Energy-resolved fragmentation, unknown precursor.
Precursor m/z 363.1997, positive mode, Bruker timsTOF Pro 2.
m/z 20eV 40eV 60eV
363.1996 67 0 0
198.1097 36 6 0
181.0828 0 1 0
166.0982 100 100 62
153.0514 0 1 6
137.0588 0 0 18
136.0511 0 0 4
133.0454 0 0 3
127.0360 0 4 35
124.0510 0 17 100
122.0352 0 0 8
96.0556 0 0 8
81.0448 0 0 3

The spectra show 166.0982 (C8H12N3O+) as the strongest signal at low energy, with 124.0510 (C5H6N3O+) taking its place at high energy.
{"adduct": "[M+H]+", "fragments": "198.1097 C11H14F2N+, 166.0982 C8H12N3O+, 137.0588 C6H7N3O+, 127.0360 C7H5F2+, 124.0510 C5H6N3O+", "formula": "C19H24F2N4O", "smiles": "CCCc1cc(NC(=O)N2CCCC(c3cc(F)ccc3F)C2)n(C)n1"}
